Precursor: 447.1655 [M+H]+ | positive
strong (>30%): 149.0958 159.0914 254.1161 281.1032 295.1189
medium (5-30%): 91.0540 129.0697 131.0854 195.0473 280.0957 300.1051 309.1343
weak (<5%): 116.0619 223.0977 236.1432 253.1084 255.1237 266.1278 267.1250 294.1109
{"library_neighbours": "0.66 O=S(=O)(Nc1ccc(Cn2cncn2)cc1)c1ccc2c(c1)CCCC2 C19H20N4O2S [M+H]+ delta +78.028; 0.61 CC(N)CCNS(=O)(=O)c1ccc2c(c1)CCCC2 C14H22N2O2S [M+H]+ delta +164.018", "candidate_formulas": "C24H22N4O5 (-1.8 ppm), C15H29F6N2O2PS (-2.1 ppm), C17H33ClFN2O4PS (+2.5 ppm), C15H29F2N4O5PS (+4.0 ppm), C26H32Cl2S (-4.4 ppm); 120 CHNOPSFCl formulas within 5 ppm", "formula": "C24H22N4O5", "fragments": "295.1189 C16H15N4O2+, 281.1032 C15H13N4O2+, 254.1161 C16H16NO2+", "smiles": "COc1ccc2nc(-c3ccc(C)c(NC(=O)C(C)Oc4ccc5c(c4)OCO5)c3)cn2n1", "instrument": "Orbitrap ID-X", "collision_energy": "60% (normalized)"}
